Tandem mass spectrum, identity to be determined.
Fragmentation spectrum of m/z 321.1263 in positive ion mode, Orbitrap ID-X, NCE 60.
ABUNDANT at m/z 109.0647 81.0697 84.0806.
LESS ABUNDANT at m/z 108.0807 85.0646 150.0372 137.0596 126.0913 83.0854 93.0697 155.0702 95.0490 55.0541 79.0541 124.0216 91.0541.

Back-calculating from [M+H]+, 321.1263 - 1.0073 yields a neutral mass of 320.1190 Da.
Within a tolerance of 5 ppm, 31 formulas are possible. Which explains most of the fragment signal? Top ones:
C16H20N2O3S -1.4 ppm, 100%
C10H21N6O2PS +1.8 ppm, 98%
C9H17FN8O2S +3.4 ppm, 98%
C9H20N8OS2 -3.5 ppm, 93%
C13H21FN2O4S -4.9 ppm, 100%
Coverage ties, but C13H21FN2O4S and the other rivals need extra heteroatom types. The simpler C16H20N2O3S is right (-1.4 ppm; RDBE 8).
The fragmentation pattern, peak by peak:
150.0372 C8H8NS+, loss of C8H13NO3
137.0596 C8H9O2+, loss of C8H12N2OS
126.0913 C7H12NO+, loss of C9H9NO2S
109.0647 C7H9O+, loss of C9H12N2O2S
108.0807 C7H10N+, loss of C9H11NO3S
93.0697 C7H9+, loss of C9H12N2O3S
85.0646 C5H9O+, loss of C11H12N2O2S
83.0854 C6H11+, loss of C10H10N2O3S
81.0697 C6H9+, loss of C10H12N2O3S
Likely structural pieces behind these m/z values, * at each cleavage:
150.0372 *C(=S)Nc1cccc(C)c1
108.0807 *Nc1cccc(C)c1
93.0697 *c1cccc(C)c1
Conclusion: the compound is Cc1cccc(NC(=S)NC(=O)CC2CC(C)(C)OC2=O)c1, formula C16H20N2O3S.
